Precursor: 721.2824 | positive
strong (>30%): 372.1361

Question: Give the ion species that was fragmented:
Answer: [2M+Na]+
Question: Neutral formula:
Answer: C17H23N3O3S
Question: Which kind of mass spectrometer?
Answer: Bruker timsTOF Pro 2
Question: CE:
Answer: 40 eV
Question: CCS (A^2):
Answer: 274.2
